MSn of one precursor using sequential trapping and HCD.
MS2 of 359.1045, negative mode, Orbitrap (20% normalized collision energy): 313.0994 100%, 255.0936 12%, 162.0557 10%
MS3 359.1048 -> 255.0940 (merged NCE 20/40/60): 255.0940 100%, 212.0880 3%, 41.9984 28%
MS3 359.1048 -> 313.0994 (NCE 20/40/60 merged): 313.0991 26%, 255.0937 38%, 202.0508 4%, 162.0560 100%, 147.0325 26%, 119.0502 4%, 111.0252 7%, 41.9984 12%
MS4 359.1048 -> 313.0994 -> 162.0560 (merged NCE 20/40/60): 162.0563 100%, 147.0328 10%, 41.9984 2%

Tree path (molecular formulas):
C18H16FN2O5- -(C3H4O4)-> C15H12FN2O-
C18H16FN2O5- -(CH2O2)-> C17H14FN2O3- -(C8H6FNO)-> C9H8NO2-
Question: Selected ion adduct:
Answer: [M+HCOO]-
Question: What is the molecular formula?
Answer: C17H15FN2O3
Question: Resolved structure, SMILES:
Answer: O=C(COc1cccc2c1CCNC2=O)Nc1ccc(F)cc1
